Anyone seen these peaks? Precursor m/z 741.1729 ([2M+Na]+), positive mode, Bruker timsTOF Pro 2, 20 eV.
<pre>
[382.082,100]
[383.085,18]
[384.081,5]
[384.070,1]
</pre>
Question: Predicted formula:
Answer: C15H16F3N3O2S
Question: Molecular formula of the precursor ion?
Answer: C30H32F6N6NaO4S2+
